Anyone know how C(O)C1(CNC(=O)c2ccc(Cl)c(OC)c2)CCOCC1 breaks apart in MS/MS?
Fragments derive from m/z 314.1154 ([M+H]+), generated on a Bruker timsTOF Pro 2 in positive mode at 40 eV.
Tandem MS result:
strong (>30%): 169.006 [C8H6ClO2+]
medium (5-30%): 77.039 [C6H5+] 110.999 [C6H4Cl+] 141.011 [C7H6ClO+]
weak (<5%): 113.015 [C6H6Cl+] 125.987 [C6H3ClO+]
